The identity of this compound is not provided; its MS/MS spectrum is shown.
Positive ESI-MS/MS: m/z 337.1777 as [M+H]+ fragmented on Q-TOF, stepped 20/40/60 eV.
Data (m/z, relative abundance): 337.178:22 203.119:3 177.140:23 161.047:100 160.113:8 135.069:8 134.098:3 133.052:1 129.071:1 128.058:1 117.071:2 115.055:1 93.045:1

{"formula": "C18H20N6O", "name": "3-(1-methyl-2-phenylpyrrolidin-3-yl)-1-{[1,2,4]triazolo[1,5-a]pyridin-2-yl}urea", "smiles": "CN1CCC(NC(=O)Nc2nc3ccccn3n2)C1c1ccccc1"}
